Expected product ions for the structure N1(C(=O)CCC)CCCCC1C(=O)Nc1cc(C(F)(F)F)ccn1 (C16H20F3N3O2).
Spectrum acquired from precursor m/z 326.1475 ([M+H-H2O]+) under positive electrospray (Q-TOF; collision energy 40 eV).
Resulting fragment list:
84.0818 30
139.0093 23
140.0136 23
146.0219 245
215.0790 999
231.0454 44
CCS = 170.3
